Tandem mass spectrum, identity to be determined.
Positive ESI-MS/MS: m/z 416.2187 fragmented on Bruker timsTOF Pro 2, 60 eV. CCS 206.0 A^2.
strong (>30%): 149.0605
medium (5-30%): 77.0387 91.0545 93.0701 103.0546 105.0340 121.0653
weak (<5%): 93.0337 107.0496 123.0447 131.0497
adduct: [M+H]+
neutral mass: 415.2107
precursor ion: C22H30N3O5+
fragments: 149.0605 C9H9O2+, 121.0653 C8H9O+, 107.0496 C7H7O+, 105.0340 C7H5O+, 103.0546 C8H7+, 93.0701 C7H9+, 91.0545 C7H7+, 77.0387 C6H5+
diagnostic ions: 91.0545 = benzyl/tropylium; 77.0387 = phenyl
formula: C22H29N3O5
rdbe: 10
groups: tertiary amine; benzene ring; piperidine
smiles: CCOC1(c2nc(C3CCCO3)no2)CCN(Cc2cccc3c2OCCO3)CC1
